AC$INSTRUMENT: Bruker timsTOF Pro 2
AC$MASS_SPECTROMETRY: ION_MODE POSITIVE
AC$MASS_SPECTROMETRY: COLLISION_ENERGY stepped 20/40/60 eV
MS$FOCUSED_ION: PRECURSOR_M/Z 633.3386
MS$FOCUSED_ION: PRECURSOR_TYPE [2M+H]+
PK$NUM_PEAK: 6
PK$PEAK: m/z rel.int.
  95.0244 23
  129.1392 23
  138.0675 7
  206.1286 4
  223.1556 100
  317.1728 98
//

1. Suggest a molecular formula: C15H20N6O2
2. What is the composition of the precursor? C30H41N12O4+
3. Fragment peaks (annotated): 317.1728 C15H21N6O2+, 223.1556 C11H19N4O+, 95.0244 C4H3N2O+
4. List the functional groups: amide, piperazine, pyrazole
5. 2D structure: CCCC1CN(C(=O)c2cn[nH]c2)CCN1C(=O)c1cn[nH]c1
